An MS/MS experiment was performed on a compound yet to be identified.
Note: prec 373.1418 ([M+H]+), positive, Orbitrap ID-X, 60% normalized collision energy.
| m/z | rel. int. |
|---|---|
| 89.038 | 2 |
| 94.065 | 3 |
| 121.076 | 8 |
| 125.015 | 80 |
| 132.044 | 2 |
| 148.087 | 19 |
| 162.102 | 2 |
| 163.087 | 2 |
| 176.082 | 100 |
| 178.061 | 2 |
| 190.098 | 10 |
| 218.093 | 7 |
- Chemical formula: C19H21ClN4O2
- Candidate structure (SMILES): N(C)(Cc1ccc(Cl)cc1)C(=O)CCc1c(C)nc2cc(=O)[nH]n2c1C
